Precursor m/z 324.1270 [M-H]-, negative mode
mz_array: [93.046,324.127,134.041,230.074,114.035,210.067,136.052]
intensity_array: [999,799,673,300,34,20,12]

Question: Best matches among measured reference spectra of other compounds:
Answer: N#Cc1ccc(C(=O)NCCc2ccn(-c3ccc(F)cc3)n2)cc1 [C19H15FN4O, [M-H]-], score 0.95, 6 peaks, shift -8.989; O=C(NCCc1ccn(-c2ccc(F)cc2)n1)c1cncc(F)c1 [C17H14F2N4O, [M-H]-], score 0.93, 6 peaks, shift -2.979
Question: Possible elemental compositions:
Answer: C17H16FN5O (+1.2 ppm), C9H17F6N5O (+1.7 ppm), C9H20FN7O3S (+3.2 ppm); 39 CHNOPSFCl formulas within 10 ppm
Question: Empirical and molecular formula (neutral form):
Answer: C17H16FN5O
Question: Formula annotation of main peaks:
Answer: 230.074 C12H9FN3O-, 93.046 C5H5N2-
Question: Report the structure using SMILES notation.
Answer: Cc1nnccc1C(=O)NCCc1ccn(-c2ccc(F)cc2)n1
Question: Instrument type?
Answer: Bruker timsTOF Pro 2
Question: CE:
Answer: stepped 20/40/60 eV
Question: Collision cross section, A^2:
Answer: 184.8
